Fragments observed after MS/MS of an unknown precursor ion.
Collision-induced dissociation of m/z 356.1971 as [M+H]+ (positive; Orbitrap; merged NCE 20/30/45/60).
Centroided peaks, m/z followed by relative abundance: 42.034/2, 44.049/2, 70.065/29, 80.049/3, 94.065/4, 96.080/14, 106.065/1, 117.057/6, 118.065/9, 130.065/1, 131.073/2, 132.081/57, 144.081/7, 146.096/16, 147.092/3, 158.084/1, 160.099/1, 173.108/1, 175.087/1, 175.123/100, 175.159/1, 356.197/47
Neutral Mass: 355.1896
Precursor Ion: C20H26N3O3+
Fragments: 175.123 C11H15N2+, 146.096 C10H12N+, 132.081 C9H10N+, 96.080 C6H10N+, 70.065 C4H8N+
Formula: C20H25N3O3
Rdbe: 10
Groups: amide, methoxy, tertiary amine, benzene ring, pyridine, piperidine
Smiles: O(C)c1ccc(NC(=O)CN2CCC(c3ccccn3)CC2)cc1OC
